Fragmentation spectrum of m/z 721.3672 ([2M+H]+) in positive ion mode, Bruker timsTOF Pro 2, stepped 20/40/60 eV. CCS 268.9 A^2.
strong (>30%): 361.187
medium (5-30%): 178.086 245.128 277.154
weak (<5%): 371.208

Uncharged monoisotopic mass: 360.1798. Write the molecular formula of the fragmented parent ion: C36H49N8O8+. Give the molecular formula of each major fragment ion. 361.187 C18H25N4O4+, 277.154 C15H21N2O3+, 178.086 C10H12NO2+. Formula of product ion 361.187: C18H25N4O4+. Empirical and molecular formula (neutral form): C18H24N4O4. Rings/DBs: 9. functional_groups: amide, methoxy, pyridine, pyrrolidine. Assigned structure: COC1CC(c2nnc(C)o2)N(C(=O)c2cc(O)nc(CC(C)C)c2)C1.
